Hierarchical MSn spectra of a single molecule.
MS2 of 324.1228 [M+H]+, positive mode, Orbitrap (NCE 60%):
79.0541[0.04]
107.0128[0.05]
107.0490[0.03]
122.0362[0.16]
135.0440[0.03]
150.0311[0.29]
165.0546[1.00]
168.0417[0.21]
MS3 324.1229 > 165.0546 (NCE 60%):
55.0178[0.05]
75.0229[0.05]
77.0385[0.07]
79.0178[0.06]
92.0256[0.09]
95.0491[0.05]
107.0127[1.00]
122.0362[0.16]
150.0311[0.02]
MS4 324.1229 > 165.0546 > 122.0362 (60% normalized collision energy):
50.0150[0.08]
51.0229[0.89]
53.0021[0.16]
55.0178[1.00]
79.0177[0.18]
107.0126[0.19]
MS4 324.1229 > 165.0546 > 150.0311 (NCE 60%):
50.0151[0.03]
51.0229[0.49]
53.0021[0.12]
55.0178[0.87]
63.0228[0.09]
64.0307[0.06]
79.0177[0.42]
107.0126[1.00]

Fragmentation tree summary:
C19H18NO4+ -(C10H9NO)-> C9H9O3+ -(C2H3O)-> C7H6O2+
C19H18NO4+ -(C10H9NO)-> C9H9O3+ -(CH3)-> C8H6O3+
Formula: C19H17NO4
Smiles: COc1cccc(OC)c1C(=O)Oc1cccc2ccc(C)nc12
Name: GNF-Pf-1456
